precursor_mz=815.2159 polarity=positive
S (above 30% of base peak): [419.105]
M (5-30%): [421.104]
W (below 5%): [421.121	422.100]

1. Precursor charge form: [2M+Na]+
2. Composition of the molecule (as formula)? C21H20N2O4S
3. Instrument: Bruker timsTOF Pro 2
4. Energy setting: 20 eV
5. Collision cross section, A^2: 273.5
